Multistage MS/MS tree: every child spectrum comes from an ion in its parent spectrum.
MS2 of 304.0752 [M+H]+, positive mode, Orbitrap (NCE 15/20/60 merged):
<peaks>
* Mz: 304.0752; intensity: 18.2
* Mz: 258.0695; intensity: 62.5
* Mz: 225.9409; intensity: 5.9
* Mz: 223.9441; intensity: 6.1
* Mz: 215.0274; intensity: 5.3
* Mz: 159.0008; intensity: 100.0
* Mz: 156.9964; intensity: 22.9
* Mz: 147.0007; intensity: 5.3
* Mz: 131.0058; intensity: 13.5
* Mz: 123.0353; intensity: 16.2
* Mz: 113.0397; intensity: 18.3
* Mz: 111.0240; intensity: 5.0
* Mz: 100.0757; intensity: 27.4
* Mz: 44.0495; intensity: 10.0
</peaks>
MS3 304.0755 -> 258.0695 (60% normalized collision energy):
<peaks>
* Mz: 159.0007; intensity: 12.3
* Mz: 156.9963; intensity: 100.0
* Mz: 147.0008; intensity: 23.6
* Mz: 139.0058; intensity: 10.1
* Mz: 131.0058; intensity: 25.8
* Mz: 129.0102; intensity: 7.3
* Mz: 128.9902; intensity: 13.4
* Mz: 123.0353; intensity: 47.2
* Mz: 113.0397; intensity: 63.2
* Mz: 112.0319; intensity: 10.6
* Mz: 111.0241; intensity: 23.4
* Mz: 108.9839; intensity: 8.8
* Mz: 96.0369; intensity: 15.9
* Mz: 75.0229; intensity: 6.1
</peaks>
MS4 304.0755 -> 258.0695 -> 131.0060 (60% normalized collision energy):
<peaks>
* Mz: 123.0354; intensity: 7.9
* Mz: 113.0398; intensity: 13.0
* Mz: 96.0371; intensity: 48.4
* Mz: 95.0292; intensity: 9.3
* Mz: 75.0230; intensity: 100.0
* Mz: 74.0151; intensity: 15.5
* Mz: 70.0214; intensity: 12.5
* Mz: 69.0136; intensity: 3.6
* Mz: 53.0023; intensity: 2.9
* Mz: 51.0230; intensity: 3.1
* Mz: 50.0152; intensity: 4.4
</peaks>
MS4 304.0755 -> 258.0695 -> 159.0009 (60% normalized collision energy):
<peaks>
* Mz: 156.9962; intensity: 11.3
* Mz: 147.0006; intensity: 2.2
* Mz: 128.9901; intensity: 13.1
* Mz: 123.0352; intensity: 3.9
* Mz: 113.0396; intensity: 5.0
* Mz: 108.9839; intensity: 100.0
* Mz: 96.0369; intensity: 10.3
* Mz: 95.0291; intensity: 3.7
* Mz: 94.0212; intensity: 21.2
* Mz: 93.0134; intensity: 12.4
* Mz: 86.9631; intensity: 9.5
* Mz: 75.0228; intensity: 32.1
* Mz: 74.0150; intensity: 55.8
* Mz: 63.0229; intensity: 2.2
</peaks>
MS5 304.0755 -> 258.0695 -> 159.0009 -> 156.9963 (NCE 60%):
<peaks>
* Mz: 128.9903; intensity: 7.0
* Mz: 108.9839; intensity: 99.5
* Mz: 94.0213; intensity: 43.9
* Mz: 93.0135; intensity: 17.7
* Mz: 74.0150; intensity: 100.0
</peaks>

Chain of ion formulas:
C13H16ClFNO4+ -(CH2O2)-> C12H14ClFNO2+ -(C6H9NO2)-> C6H5ClF+
C13H16ClFNO4+ -(CH2O2)-> C12H14ClFNO2+ -(C5H9NO)-> C7H5ClFO+
1. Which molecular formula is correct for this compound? C13H15ClFNO4
2. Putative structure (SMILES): C(=O)(COc1ccc(F)cc1Cl)N(C)CCCC(=O)O
